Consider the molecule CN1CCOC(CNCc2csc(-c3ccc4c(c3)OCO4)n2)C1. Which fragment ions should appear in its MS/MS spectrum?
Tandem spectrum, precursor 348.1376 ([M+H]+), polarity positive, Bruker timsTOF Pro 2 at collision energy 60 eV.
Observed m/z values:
{70.996, 143} {100.076, 27} {118.029, 31} {121.029, 39} {133.011, 76} {148.040, 1000} {160.022, 28} {161.006, 31} {174.055, 32} {188.018, 56} {218.028, 158}
Collision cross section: 259.1
